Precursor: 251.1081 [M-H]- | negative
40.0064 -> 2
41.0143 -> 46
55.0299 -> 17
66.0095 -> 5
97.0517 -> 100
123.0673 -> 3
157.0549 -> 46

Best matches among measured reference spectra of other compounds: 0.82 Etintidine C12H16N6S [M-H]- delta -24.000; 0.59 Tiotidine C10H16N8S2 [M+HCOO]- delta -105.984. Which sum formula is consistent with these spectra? C10H16N6S. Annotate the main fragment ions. 157.0549 C5H9N4S-, 97.0517 C3H5N4-, 66.0095 C2N3-, 55.0299 C2H3N2-, 41.0143 CHN2-. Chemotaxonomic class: Azoles / Imidazoles. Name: cimetidine. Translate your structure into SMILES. CN=C(NC#N)NCCSCc1nc[nH]c1C. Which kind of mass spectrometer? Orbitrap ID-X, MSn scans merged into one pseudo-MS2. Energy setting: NCE 15/20/40/60 merged.
